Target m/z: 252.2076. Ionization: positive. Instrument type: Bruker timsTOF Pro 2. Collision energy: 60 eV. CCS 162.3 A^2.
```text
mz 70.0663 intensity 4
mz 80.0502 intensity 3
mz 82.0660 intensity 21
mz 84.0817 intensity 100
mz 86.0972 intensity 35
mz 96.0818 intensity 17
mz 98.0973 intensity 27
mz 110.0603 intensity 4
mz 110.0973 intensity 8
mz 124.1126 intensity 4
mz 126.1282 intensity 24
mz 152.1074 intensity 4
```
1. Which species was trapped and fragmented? [M+H]+
2. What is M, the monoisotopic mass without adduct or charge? 251.1998
3. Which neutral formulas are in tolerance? C14H25N3O (+2.2 ppm), C11H26FN3O2 (-2.3 ppm), C7H22FN9 (+8.4 ppm)
4. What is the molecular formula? C14H25N3O
5. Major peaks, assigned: 98.0973 C6H12N+; 86.0972 C5H12N+; 84.0817 C5H10N+
6. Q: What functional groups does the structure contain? amide; tertiary amine; nitrile; piperidine
7. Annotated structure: CCCN1CCCC(C(=O)NC(CC)CC#N)C1
